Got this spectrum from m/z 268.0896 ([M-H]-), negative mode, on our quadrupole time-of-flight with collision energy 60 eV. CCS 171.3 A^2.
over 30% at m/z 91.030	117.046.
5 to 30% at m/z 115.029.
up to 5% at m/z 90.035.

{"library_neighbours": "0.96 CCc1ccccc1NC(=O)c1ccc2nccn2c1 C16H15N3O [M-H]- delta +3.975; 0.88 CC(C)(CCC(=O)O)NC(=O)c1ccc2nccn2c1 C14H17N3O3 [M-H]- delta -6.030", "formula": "C15H12FN3O", "smiles": "Cc1cc(F)ccc1NC(=O)c1ccc2nccn2c1"}
